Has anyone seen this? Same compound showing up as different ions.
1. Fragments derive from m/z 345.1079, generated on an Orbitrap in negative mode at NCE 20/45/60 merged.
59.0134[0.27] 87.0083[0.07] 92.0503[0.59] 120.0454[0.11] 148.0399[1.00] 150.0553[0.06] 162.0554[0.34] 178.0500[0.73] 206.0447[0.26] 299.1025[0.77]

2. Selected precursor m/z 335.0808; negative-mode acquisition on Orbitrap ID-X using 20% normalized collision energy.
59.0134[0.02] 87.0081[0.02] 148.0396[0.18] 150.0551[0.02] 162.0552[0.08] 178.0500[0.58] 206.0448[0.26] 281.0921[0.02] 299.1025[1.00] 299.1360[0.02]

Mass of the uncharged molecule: 300.1097 from 345.1079 as [M+HCOO]-, 300.1114 from 335.0808 as [M+Cl]-.
{"formula": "C16H16N2O4", "fragments": "from the [M+HCOO]- precursor, 299.1025 C16H15N2O4-; 178.0500 C9H8NO3-; 162.0554 C9H8NO2-; 148.0399 C8H6NO2-; 92.0503 C6H6N-", "smiles": "O=C(Nc1ccccc1)C(O)C(O)C(=O)Nc1ccccc1"}
